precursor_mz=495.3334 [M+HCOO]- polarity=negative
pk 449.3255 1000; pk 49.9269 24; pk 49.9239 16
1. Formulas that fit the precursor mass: C18H40F2N10O (-0.6 ppm), C28H42N4O (-1.5 ppm), C27H46O5 (+1.5 ppm); 16 CHNOPSFCl formulas within 5 ppm
2. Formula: C27H46O5
3. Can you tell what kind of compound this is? Lipids and lipid-like molecules > Steroids and steroid derivatives > Bile acids, alcohols and derivatives
4. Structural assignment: CCC1C(O)C2C(CC(O)C3(C)C(C(C)CC(C)C(=O)O)CCC23)C2(C)CCC(O)CC12
5. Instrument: Orbitrap ID-X
6. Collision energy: NCE 20
